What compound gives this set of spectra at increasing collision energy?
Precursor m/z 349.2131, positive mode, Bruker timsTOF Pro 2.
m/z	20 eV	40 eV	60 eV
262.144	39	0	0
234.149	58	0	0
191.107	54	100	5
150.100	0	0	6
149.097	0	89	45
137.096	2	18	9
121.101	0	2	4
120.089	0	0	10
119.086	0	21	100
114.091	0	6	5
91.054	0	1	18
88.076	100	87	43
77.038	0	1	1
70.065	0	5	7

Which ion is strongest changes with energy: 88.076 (C4H10NO+) at the low end, 119.086 (C9H11+) at the high end.
ADDUCT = [M+H]+
FRAGMENTS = 262.144 C15H20NO3+; 234.149 C14H20NO2+; 191.107 C12H15O2+; 149.097 C10H13O+; 137.096 C9H13O+; 119.086 C9H11+; 91.054 C7H7+; 88.076 C4H10NO+
FORMULA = C19H28N2O4
SMILES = C1CN(C(=O)C(C)NC(=O)CCOc2cc(C)cc(C)c2C)CCO1
